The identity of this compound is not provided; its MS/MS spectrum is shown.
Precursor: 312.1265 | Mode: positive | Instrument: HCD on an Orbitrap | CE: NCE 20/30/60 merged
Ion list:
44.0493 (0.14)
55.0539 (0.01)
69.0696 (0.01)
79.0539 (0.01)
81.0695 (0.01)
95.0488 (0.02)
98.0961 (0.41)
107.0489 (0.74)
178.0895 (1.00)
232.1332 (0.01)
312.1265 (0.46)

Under [M+H]+, neutral M equals 312.1265 - 1.0073 = 311.1192 Da.
Of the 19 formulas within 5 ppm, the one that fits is C15H21NO4S (+0.3 ppm, RDBE 6).
Reading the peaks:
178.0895 C7H16NO2S+, loss of C8H6O2
107.0489 C7H7O+, loss of C8H15NO3S; hydroxybenzyl
98.0961 C6H12N+, loss of C9H10O4S
44.0493 C2H6N+, loss of C13H16O4S
Fragment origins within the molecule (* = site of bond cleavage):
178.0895 *N1CCCC(S(C)(=O)=O)CC1
107.0489 *Cc1ccc(O)cc1
98.0961 *C1CCCN(*)CC1
The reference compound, CS(=O)(=O)C1CCCN(C(=O)Cc2ccc(O)cc2)CC1, has the formula C15H21NO4S.
